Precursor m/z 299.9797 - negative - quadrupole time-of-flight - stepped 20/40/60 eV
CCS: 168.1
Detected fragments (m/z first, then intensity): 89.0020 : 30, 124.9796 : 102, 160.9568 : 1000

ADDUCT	[M-H]-
NEUTRAL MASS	300.9884
FORMULA	C10H8Cl2F3NO2
SMILES	O=C(COc1ccc(Cl)cc1Cl)NCC(F)(F)F
